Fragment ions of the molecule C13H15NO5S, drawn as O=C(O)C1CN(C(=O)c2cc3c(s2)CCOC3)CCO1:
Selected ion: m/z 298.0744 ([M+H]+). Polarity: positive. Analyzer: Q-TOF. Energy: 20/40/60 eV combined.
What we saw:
109.011[21] C6H5S+ | 137.006[56] C7H5OS+ | 167.017[100] C8H7O2S+ | 298.076[5] C13H16NO5S+
CCS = 164.6
